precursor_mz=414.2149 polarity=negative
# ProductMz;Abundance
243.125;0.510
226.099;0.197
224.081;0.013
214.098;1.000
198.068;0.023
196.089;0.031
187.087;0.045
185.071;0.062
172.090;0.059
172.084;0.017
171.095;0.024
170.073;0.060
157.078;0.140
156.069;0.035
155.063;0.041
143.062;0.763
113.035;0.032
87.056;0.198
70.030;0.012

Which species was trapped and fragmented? [M+HCOO]-
Formula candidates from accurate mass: C20H27N5O2 (+0.6 ppm), C17H31ClF3N3 (+2.3 ppm), C14H32ClN5O4 (+6.5 ppm); 33 CHNOPSFCl formulas within 10 ppm
Give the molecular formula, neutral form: C20H27N5O2
Structure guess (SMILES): O=C(CCNC(=O)NC1CCCCC1)NCc1ccc(-c2ccn[nH]2)cc1
Which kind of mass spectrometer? Bruker timsTOF Pro 2
Collision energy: 60 eV
Collision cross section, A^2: 193.1
